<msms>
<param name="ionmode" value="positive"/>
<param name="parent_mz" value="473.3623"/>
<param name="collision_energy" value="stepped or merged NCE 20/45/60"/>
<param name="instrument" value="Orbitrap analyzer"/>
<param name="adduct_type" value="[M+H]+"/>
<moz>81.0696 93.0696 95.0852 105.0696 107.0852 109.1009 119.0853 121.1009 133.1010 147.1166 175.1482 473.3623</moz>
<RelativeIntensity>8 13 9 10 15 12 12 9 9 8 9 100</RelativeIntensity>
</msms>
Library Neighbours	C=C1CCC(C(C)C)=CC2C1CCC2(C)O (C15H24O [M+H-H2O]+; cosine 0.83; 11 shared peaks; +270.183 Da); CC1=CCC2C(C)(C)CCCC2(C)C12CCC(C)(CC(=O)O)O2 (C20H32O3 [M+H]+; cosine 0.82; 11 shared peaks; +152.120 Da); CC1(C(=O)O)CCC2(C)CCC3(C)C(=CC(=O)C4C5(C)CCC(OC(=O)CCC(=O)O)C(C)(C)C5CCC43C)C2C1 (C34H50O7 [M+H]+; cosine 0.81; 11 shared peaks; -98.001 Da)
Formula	C30H48O4
Precursor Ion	C30H49O4+
Fragments	133.1010 C10H13+; 121.1009 C9H13+; 119.0853 C9H11+; 109.1009 C8H13+; 107.0852 C8H11+; 105.0696 C8H9+; 95.0852 C7H11+; 93.0696 C7H9+
Class	Lipids and lipid-like molecules > Steroids and steroid derivatives > Cucurbitacins
Smiles	CC(C(O)C=CC(C)(C)O)C1CCC2(C)C3C(=O)C=C4C(CCC(O)C4(C)C)C3(C)CCC12C
